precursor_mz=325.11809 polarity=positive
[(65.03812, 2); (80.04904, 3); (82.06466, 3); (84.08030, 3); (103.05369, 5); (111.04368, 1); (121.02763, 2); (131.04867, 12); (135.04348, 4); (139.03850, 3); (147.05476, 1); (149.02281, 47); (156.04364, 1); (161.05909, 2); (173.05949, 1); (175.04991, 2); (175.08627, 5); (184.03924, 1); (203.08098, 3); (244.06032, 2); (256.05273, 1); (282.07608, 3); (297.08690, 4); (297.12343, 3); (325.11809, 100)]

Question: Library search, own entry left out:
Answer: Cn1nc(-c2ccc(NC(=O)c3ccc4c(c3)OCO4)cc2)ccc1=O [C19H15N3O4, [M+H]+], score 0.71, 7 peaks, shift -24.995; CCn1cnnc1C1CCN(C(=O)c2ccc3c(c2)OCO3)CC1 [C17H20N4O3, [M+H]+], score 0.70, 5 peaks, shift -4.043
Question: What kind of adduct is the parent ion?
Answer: [M+H]+
Question: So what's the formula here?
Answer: C18H16N2O4
Question: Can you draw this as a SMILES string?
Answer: N#Cc1c(N2CCCCC2)cc(-c2ccc3c(c2)OCO3)oc1=O
Question: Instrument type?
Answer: Orbitrap ID-X
Question: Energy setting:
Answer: merged NCE 20/45/60
